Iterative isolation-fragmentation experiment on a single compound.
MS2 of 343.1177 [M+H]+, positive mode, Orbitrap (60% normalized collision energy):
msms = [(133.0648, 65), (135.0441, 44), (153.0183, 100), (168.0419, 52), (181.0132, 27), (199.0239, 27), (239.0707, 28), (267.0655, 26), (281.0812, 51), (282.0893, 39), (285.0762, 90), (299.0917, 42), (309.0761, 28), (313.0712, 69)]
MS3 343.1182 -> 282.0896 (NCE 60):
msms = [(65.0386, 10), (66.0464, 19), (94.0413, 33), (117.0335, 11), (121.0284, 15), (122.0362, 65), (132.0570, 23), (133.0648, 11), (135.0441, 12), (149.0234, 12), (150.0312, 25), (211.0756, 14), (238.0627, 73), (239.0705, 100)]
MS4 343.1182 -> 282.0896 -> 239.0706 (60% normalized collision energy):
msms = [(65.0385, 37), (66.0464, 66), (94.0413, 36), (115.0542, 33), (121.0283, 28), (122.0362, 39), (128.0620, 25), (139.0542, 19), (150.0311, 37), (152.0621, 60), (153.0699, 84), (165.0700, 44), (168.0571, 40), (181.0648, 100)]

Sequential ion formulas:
C19H19O6+ -(C2H5O2)-> C17H14O4+ -(C2H3O)-> C15H11O3+
Identify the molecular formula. C19H18O6
Metabolite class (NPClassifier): Shikimates and Phenylpropanoids / Flavonoids
Name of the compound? Scutellarein tetramethyl ether
What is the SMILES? c1cc(-c2cc(=O)c3c(OC)c(OC)c(OC)cc3o2)ccc1OC
In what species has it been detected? Orthosiphon grandiflorus, Orthosiphon aristatus, Citrus reticulata, among others
